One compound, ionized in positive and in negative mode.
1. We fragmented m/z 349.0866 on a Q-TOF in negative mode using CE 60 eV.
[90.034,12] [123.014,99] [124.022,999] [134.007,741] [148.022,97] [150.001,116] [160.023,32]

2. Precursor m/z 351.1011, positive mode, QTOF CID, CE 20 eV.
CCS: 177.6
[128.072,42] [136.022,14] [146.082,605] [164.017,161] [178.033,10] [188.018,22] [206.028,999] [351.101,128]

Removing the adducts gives 350.0939 from 349.0866 as [M-H]-, 350.0938 from 351.1011 as [M+H]+.
- Neutral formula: C16H18N2O5S
- Assign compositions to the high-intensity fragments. from the [M+H]+ precursor, 206.028 C10H8NO2S+; 164.017 C8H6NOS+; 146.082 C6H12NO3+; 128.072 C6H10NO2+
- Translate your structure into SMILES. O=C(O)CC1CN(C(=O)CC2Sc3ccccc3NC2=O)CCO1
